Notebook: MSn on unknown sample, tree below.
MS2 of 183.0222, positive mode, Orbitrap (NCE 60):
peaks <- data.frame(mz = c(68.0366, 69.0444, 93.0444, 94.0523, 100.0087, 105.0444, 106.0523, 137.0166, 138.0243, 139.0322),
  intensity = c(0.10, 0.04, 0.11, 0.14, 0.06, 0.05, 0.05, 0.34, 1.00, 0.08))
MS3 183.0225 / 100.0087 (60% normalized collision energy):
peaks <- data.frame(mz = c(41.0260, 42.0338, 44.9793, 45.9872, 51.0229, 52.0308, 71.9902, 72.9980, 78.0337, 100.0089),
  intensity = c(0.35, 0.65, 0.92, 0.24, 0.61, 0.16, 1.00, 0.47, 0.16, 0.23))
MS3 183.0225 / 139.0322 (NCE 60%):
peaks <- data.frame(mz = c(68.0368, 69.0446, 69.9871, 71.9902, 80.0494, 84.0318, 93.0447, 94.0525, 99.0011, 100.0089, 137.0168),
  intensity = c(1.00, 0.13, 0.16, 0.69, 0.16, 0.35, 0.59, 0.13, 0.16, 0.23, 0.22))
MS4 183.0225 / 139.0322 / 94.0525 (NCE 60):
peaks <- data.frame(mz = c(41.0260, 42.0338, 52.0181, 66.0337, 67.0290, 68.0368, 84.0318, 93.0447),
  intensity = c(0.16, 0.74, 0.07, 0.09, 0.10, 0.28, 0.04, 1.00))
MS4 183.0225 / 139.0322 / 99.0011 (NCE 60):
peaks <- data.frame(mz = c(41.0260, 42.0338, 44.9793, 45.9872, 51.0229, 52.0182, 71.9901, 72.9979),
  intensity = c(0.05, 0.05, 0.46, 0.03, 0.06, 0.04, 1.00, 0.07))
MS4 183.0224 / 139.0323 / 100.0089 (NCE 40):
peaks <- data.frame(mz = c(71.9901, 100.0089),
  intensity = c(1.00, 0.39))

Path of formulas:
C7H7N2O2S+, minus CO2 gives C6H7N2S+, minus CHS gives C5H6N2+
C7H7N2O2S+, minus CO2 gives C6H7N2S+, minus C3H4 gives C3H3N2S+
C7H7N2O2S+, minus CO2 gives C6H7N2S+, minus C3H3 gives C3H4N2S+
Question: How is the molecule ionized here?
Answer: [M+H]+
Question: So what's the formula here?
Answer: C7H6N2O2S
Question: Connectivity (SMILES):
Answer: O=C(O)Cc1csc2nccn12
Question: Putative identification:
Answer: 2-{imidazo[2,1-b][1,3]thiazol-3-yl}acetic acid
